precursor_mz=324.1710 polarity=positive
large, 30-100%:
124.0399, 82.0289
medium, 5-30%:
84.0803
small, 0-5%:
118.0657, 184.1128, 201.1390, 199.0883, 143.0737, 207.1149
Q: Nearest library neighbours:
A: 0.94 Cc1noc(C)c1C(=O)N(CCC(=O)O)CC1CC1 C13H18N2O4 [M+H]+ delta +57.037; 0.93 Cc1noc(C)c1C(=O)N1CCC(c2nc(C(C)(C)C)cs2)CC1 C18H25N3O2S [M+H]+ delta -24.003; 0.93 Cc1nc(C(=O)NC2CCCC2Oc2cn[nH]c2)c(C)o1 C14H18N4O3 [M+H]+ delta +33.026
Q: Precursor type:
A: [M+H]+
Q: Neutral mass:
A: 323.1634
Q: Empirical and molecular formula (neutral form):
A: C19H21N3O2
Q: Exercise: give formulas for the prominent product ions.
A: 124.0399 C6H6NO2+, 84.0803 C5H10N+, 82.0289 C4H4NO+
Q: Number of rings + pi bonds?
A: 11
Q: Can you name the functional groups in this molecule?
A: amide; benzene ring; indole; piperidine
Q: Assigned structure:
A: Cc1noc(C)c1C(=O)N1CCC(c2c[nH]c3ccccc23)CC1
Q: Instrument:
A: Bruker timsTOF Pro 2
Q: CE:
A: 40 eV
Q: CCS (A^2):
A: 182.6
